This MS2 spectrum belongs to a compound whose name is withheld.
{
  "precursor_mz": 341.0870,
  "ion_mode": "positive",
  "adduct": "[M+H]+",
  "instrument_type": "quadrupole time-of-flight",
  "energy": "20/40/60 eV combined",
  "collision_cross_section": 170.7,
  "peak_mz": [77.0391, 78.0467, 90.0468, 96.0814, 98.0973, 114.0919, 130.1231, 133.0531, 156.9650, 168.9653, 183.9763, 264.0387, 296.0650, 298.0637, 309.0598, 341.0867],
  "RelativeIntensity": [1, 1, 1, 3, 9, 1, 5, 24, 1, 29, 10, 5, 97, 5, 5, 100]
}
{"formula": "C15H21BrN2O2", "name": "2-(3-bromophenyl)-2-[4-(methoxymethyl)piperidin-1-yl]acetamide", "smiles": "COCC1CCN(C(C(N)=O)c2cccc(Br)c2)CC1"}
